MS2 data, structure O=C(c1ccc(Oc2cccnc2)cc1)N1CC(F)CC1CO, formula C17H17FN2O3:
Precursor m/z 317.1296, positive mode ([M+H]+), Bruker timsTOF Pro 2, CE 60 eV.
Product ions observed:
strong (>30%): 115.0547 141.0579 142.0659 198.0554 [C12H8NO2+]
medium (5-30%): 78.0345 89.0393 [C4H6FO+] 116.0500 [C8H6N+] 121.0290 169.0523 [C11H7NO+] 170.0605 [C11H8NO+] 171.0687
weak (<5%): 102.0720 [C5H9FN+] 104.0271 140.0502
Collision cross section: 179.5
